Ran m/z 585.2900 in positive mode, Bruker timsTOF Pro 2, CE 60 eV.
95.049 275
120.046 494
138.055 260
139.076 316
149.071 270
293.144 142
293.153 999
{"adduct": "[2M+H]+", "formula": "C15H20N2O4", "fragments": "149.071 C8H9N2O+; 139.076 C8H11O2+; 138.055 C7H8NO2+; 120.046 C7H6NO+; 95.049 C6H7O+", "groups": "carboxylic acid; amide; pyridine", "smiles": "Cc1ccc(C(=O)NCC(C(=O)O)C2CCOCC2)cn1"}
